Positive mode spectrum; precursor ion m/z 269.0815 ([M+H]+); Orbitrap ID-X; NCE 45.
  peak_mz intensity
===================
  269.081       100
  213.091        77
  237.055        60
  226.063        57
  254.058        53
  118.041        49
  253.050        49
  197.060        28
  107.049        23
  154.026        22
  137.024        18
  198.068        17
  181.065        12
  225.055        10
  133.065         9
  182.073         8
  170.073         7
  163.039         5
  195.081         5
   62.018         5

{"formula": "C16H12O4", "np_class": "Shikimates and Phenylpropanoids / Isoflavonoids", "groups": "phenol; methoxy; benzene ring", "smiles": "COc1ccc(-c2coc3cc(O)ccc3c2=O)cc1", "name": "formononetin"}
